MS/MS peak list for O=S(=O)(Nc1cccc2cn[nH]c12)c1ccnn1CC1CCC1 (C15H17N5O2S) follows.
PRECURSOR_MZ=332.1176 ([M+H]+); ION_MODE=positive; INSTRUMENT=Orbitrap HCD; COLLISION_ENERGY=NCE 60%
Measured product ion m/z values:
133.0631 : 1.00 <C7H7N3+>; 105.0569 : 0.06 <C7H7N+>; 106.0522 : 0.06 <C6H6N2+>; 104.0491 : 0.05 <C7H6N+>; 105.0443 : 0.02 <C6H5N2+>
